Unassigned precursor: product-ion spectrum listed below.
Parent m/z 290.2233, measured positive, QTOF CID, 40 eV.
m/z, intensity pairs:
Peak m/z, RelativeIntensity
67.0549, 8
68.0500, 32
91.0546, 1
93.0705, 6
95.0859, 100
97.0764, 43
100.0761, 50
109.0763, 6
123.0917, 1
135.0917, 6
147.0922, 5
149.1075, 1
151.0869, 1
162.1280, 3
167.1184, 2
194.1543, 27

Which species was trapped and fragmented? [M+H]+
Best-matching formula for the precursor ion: C17H28N3O+
Propose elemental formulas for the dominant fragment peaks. 194.1543 C12H20NO+; 100.0761 C5H10NO+; 97.0764 C5H9N2+; 95.0859 C7H11+; 68.0500 C4H6N+
The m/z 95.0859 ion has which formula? C7H11+
Which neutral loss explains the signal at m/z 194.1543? C5H8N2
Composition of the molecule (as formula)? C17H27N3O
Functional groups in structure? methoxy; tertiary amine; pyrrolidine; imidazole
Canonical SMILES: COC1CC(c2nc(C)c(C)[nH]2)N(CC2=CCCCC2)C1
